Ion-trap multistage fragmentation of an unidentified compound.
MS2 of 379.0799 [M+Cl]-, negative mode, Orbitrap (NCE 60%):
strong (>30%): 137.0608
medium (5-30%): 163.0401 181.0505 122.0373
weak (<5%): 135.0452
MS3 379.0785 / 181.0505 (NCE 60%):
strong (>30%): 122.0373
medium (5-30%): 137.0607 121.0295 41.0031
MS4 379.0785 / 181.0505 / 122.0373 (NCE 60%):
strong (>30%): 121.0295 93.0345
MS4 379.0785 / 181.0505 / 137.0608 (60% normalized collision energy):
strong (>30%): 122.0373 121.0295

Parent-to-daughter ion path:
C15H20ClO9-, minus C6H11ClO5 gives C9H9O4-, minus C2H3O2 gives C7H6O2-
C15H20ClO9-, minus C6H11ClO5 gives C9H9O4-, minus CO2 gives C8H9O2-
formula	C15H20O9
class	Organic oxygen compounds > Organooxygen compounds > Carbohydrates and carbohydrate conjugates
smiles	O=C(O)CCc1cccc(O)c1OC1OC(CO)C(O)C(O)C1O
